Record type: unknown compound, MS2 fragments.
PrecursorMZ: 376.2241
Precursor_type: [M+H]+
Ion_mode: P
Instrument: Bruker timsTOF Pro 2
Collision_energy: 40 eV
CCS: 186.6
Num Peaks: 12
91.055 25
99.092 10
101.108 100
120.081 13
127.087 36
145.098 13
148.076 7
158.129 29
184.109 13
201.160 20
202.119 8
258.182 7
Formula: C20H29N3O4
Smiles: CC(C)COC(=O)N1CCCN(C(=O)CNC(=O)Cc2ccccc2)CC1
Name: 2-methylpropyl 4-[2-(2-phenylacetamido)acetyl]-1,4-diazepane-1-carboxylate
